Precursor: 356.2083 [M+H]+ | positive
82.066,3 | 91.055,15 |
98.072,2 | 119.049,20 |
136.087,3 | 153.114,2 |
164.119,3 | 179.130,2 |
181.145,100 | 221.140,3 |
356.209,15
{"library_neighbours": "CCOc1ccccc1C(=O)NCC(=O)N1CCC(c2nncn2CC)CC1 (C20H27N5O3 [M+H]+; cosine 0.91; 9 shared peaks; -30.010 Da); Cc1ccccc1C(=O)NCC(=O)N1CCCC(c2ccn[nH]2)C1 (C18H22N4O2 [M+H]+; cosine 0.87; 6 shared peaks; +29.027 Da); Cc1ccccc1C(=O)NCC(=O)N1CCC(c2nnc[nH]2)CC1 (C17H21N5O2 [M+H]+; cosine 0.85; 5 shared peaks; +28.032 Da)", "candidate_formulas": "C19H25N5O2 (+0.6 ppm), C16H26FN5O3 (-2.7 ppm), C14H25F4N5O (+4.2 ppm); 32 CHNOPSFCl formulas within 10 ppm", "formula": "C19H25N5O2", "smiles": "CCn1cnnc1C1CCN(C(=O)CNC(=O)c2ccccc2C)CC1", "instrument": "Bruker timsTOF Pro 2", "collision_energy": "stepped 20/40/60 eV", "ccs": "183.3"}
